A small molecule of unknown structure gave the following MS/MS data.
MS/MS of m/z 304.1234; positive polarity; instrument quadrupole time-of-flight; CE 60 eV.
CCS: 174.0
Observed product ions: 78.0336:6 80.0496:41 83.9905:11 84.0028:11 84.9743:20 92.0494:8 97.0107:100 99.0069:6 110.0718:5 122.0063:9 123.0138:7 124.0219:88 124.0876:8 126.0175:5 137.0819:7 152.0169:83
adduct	[M+H]+
fragments	152.0169 C7H6NOS+, 124.0876 C6H10N3+, 124.0219 C6H6NS+, 122.0063 C6H4NS+, 83.9905 C3H2NS+
formula	C14H17N5OS
groups	amide; thiazole
smiles	CCc1nnc2n1CCN(C(=O)c1csc(C3CC3)n1)C2
name	2-cyclopropyl-4-{3-ethyl-5H,6H,7H,8H-[1,2,4]triazolo[4,3-a]pyrazine-7-carbonyl}-1,3-thiazole
